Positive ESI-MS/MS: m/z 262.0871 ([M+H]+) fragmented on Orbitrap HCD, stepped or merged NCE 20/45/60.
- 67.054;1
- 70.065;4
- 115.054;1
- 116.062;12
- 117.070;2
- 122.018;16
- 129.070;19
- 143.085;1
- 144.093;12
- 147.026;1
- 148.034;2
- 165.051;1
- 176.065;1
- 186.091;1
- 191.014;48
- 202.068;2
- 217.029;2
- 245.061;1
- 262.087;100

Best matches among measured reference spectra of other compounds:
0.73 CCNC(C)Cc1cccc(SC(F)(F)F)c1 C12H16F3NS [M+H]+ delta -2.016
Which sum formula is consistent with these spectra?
C12H14F3NS
Assign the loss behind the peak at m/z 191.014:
C4H9N
Top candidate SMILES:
FC(F)(F)Sc1ccc(C2CCCNC2)cc1
